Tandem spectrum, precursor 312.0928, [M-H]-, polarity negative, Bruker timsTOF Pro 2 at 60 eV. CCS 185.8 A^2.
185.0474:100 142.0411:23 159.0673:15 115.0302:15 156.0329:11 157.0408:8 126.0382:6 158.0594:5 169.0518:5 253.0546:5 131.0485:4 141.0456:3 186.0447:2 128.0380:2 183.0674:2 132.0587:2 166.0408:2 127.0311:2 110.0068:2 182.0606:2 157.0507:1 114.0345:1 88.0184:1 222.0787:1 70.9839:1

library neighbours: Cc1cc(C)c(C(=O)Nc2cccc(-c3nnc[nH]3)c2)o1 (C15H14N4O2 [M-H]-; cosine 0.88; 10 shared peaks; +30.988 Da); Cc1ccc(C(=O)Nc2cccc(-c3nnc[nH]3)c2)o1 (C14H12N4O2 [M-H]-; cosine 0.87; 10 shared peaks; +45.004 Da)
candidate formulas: C15H15N5OS (+1.1 ppm), C16H16N3O2P (+6.6 ppm), C8H20N5O4PS (+8.7 ppm); 45 CHNOPSFCl formulas within 10 ppm
formula: C15H15N5OS
precursor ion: C15H14N5OS-
fragments: 185.0474 C9H5N4O-; 169.0518 C9H5N4-; 159.0673 C8H7N4-; 142.0411 C8H4N3-; 126.0382 C6H8NS-
groups: amide; benzene ring; thiazole
smiles: CC(C)c1nc(C(=O)Nc2cccc(-c3nnc[nH]3)c2)cs1
